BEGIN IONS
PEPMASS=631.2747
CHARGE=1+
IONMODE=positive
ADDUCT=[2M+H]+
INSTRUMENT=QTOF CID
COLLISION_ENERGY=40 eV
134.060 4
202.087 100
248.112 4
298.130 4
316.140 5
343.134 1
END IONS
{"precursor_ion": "C30H35N10O6+", "formula": "C15H17N5O3", "groups": "amide, benzene ring", "smiles": "CN(C(=O)C1CC1)c1ccccc1C(=O)NCc1n[nH]c(=O)[nH]1"}
